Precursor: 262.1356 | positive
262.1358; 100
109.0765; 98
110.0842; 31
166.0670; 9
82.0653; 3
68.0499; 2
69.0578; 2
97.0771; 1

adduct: [M+H]+
formula: C14H16FN3O
precursor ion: C14H17FN3O+
smiles: N1(Cc2cn(C)nc2C)CCOc2cc(F)ccc21
instrument: Bruker timsTOF Pro 2
collision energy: 20 eV
ccs: 161.9
